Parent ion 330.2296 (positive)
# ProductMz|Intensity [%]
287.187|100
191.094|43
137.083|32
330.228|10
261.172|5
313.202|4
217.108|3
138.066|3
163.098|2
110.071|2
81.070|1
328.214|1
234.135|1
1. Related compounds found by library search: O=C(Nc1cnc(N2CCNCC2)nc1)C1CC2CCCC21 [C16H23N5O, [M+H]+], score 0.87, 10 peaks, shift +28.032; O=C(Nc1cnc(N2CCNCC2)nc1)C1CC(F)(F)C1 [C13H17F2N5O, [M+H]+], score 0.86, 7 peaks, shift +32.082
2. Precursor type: [M+H]+
3. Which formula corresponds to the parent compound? C18H27N5O
4. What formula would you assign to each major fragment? 313.202 C18H25N4O+, 287.187 C16H23N4O+, 261.172 C14H21N4O+, 191.094 C9H11N4O+, 137.083 C6H9N4+
5. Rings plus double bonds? 8
6. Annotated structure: O=C(Nc1cnc(N2CCNCC2)nc1)C1CC2(CCCCC2)C1
7. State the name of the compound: N-[2-(piperazin-1-yl)pyrimidin-5-yl]spiro[3.5]nonane-2-carboxamide
8. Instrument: Bruker timsTOF Pro 2
9. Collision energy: 40 eV
10. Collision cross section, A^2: 195.7
